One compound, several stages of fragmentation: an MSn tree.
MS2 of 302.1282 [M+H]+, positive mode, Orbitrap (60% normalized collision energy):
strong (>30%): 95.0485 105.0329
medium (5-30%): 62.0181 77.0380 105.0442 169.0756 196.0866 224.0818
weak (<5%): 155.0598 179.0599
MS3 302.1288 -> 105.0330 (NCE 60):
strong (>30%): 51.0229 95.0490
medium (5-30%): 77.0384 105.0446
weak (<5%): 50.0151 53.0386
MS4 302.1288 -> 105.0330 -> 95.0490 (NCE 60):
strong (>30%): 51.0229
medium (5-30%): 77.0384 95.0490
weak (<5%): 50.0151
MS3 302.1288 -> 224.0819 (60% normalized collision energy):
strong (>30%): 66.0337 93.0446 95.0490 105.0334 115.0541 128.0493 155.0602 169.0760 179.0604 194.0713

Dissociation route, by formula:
C19H16N3O+ -(C12H11N3)-> C7H5O+
C19H16N3O+ -(C6H6)-> C13H10N3O+
- Empirical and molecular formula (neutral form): C19H15N3O
- Translate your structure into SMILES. Cc1c(C#N)c(N)c(C(=O)c2ccccc2)n1-c1ccccc1
- Which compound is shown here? 4-amino-5-benzoyl-2-methyl-1-phenyl-1H-pyrrole-3-carbonitrile
